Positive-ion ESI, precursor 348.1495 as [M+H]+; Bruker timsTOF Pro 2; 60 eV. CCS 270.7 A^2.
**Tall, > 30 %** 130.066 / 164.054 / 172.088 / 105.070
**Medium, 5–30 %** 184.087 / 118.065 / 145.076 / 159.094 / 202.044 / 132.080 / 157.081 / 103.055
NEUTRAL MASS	347.1416
PRECURSOR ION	C16H22N5O2S+
FRAGMENTS	202.044 C10H8N3S+; 172.088 C10H10N3+; 105.070 C8H9+
FORMULA	C16H21N5O2S
RDBE	9
GROUPS	amide; imide; urea; thioether; benzene ring
SMILES	CCCNC(=O)NC(=O)CSc1nncn1-c1ccc(C)cc1C
